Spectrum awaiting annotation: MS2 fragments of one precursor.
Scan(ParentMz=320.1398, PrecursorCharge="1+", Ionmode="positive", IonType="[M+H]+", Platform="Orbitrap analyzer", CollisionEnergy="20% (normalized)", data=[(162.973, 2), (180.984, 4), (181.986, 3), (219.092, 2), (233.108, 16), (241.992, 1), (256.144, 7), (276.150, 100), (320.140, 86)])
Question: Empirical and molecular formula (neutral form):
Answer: C16H18FN3O3
Question: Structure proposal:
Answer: c1(C(=O)O)cn(CC)c2cc(N3CCNCC3)c(F)cc2c1=O
Question: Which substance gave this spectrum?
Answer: norfloxacin
